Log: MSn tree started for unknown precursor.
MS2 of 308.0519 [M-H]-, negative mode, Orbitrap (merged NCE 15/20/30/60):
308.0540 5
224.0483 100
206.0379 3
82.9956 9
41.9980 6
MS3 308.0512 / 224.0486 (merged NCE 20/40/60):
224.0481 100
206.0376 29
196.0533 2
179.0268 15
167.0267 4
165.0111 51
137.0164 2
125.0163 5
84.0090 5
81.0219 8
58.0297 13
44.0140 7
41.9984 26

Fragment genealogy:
C15H15ClNO2S-, minus C4H4S gives C11H11ClNO2-
1. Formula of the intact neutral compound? C15H16ClNO2S
2. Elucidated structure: O=C(CCc1cccc(Cl)c1)NCC(O)c1cccs1
